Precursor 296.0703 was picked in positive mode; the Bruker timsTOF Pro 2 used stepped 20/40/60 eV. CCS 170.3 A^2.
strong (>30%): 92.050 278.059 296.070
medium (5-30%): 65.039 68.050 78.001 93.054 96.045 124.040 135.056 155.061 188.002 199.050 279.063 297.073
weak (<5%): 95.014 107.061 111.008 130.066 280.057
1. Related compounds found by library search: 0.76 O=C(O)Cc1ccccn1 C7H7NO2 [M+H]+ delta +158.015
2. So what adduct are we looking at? [M+H]+
3. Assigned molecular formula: C12H13N3O4S
4. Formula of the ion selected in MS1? C12H14N3O4S+
5. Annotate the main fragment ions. 278.059 C12H12N3O3S+, 188.002 C6H6NO4S+, 135.056 C7H7N2O+, 92.050 C6H6N+, 68.050 C4H6N+
6. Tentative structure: CNS(=O)(=O)c1ccc(C(=O)NCc2ccccn2)o1
7. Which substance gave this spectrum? 5-(methylsulfamoyl)-N-[(pyridin-2-yl)methyl]furan-2-carboxamide
